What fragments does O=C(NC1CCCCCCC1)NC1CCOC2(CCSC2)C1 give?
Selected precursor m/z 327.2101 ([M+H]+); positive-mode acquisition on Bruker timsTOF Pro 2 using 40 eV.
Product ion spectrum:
69.0702[0.200] C5H9+
74.0605[1.000] C3H8NO+
77.0391[0.171] C6H5+
79.0542[0.226] C6H7+
85.0110[0.152] C4H5S+
93.0705[0.603] C7H9+
95.0867[0.164] C7H11+
97.0115[0.424] C5H5S+
105.0709[0.983] C8H9+
111.0275[0.227] C6H7S+
113.0429[0.262] C6H9S+
127.0587[0.385] C7H11S+
139.0588[0.572] C8H11S+
157.0692[0.625] C8H13OS+
171.1499[0.433] C9H19N2O+
174.0957[0.511] C8H16NOS+
